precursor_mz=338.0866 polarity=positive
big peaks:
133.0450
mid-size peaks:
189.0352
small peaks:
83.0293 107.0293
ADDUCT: [M+H]+
CANDIDATE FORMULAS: C16H16FNO4S (+2.7 ppm), C11H14ClF6N3 (+3.8 ppm), C10H21ClFNO6S (+9.2 ppm), C17H7N9 (-9.2 ppm), C16H13F2NO5 (+9.3 ppm); 84 CHNOPSFCl formulas within 10 ppm
FORMULA: C16H16FNO4S
PRECURSOR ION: C16H17FNO4S+
SMILES: O=C(NCC1CCS(=O)(=O)C1)c1ccc(-c2ccccc2F)o1
INSTRUMENT: Bruker timsTOF Pro 2
COLLISION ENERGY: 60 eV
CCS: 177.0
